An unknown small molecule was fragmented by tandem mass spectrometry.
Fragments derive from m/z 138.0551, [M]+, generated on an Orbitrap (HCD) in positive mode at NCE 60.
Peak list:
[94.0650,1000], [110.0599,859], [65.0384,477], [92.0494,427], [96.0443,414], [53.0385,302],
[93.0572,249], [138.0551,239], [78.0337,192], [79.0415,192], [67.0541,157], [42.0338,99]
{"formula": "C7H8NO2+", "smiles": "C[n+]1cccc(C(=O)O)c1", "name": "Trigonelline"}
